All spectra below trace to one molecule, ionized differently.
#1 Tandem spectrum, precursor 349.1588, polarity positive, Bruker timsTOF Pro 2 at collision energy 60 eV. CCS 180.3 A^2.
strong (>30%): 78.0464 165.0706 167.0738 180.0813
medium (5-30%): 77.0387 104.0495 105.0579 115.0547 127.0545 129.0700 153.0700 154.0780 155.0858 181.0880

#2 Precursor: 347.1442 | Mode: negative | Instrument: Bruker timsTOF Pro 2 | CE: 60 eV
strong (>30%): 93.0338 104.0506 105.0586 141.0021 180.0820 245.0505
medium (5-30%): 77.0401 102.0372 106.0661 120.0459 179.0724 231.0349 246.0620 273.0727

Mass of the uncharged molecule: 348.1515 from 349.1588 as [M+H]+, 348.1515 from 347.1442 as [M-H]-.
What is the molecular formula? C18H24N2O3S. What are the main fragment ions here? from the [M+H]+ precursor, 155.0858 C12H11+, 115.0547 C9H7+, 104.0495 C7H6N+, 78.0464 C6H6+, 77.0387 C6H5+. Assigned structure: CCC(O)CN(C)Cc1cccc(NS(=O)(=O)c2ccccc2)c1.
